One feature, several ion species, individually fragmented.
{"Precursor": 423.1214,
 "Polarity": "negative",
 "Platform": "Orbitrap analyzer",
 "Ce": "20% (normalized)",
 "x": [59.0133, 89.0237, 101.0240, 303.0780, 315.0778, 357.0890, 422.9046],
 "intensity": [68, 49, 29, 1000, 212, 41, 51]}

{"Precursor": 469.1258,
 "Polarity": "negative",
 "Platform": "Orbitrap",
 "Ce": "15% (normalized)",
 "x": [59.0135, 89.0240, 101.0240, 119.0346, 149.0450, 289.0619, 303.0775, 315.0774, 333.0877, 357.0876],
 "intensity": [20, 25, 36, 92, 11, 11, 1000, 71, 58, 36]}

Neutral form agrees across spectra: 424.1287 from 423.1214 as [M-H]-; 424.1276 from 469.1258 as [M+HCOO]-.
Which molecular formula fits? C21H25ClO7. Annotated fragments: from the [M-H]- precursor, 357.0890 C20H18ClO4-, 315.0778 C18H16ClO3-, 303.0780 C17H16ClO3-, 89.0237 C3H5O3-, 59.0133 C2H3O2-. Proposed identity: Dapagliflozin impurity. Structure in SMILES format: CCOc1ccc(Cc2cc(C3(O)OC(CO)C(O)C(O)C3O)ccc2Cl)cc1.
